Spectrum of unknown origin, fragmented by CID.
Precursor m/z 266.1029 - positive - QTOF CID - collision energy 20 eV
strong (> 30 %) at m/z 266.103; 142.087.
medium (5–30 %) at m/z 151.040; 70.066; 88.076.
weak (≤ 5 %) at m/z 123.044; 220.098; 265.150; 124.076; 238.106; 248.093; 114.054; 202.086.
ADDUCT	[M+H]+
NEUTRAL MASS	265.0950
PRECURSOR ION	C13H16NO5+
FRAGMENTS	151.040 C8H7O3+; 142.087 C7H12NO2+; 123.044 C7H7O2+; 88.076 C4H10NO+; 70.066 C4H8N+
DIAGNOSTIC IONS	70.066 = pyrrolinium (proline/pyrrolidine immonium)
FORMULA	C13H15NO5
RDBE	7
GROUPS	amide, phenol, alcohol, benzene ring, pyrrolidine
SMILES	O=C(C1COc2ccc(O)cc2O1)N1CCC(O)C1
NAME	(3S)-1-(7-hydroxy-2,3-dihydro-1,4-benzodioxine-2-carbonyl)pyrrolidin-3-ol
